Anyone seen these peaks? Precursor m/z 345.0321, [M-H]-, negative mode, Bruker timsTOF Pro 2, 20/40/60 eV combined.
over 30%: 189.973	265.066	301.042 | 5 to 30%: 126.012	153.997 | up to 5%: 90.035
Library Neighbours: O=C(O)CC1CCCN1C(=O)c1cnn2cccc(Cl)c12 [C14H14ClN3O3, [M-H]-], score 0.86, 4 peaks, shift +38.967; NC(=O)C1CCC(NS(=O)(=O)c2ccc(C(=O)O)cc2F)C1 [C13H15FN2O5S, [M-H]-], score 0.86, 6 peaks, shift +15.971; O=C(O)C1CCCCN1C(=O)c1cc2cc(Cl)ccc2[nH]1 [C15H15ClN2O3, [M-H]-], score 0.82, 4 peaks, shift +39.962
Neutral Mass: 346.0390
Candidate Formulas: C13H15ClN2O5S (+1.0 ppm), C10H14Cl2F2N4O3 (-5.0 ppm), C16H11FN2O4S (-8.6 ppm); 134 CHNOPSFCl formulas within 10 ppm
Formula: C13H15ClN2O5S
Fragments: 301.042 C12H14ClN2O3S-, 265.066 C12H13N2O3S-, 189.973 C6H5ClNO2S-
Groups: carboxylic acid, lactam, sulfonamide, benzene ring, aryl chloride
Smiles: CC1(CNS(=O)(=O)c2ccc(C(=O)O)c(Cl)c2)CCC(=O)N1
